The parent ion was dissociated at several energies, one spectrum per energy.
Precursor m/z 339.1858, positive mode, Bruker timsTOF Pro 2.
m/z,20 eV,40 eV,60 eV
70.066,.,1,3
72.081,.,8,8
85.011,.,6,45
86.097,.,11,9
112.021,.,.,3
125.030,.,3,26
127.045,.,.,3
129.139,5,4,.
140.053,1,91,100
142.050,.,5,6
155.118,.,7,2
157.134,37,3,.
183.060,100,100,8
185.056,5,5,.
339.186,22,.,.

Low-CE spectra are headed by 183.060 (C8H11N2OS+); high-CE spectra are headed by 140.053 (C7H10NS+).
1. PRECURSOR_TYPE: [M+H]+
2. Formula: C16H26N4O2S
3. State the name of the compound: N-[2-(2-ethyl-1,3-thiazol-4-yl)ethyl]-3-oxo-4-propyl-1,4-diazepane-1-carboxamide
4. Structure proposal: CCCN1CCCN(C(=O)NCCc2csc(CC)n2)CC1=O
